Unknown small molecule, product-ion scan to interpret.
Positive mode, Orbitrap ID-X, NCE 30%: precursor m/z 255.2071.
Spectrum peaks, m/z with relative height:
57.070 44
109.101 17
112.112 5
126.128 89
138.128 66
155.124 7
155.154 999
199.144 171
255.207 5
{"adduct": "[M+H]+", "formula": "C14H26N2O2", "smiles": "CC(C)(C)OC(=O)N1CCCC2(CCNCC2)C1"}
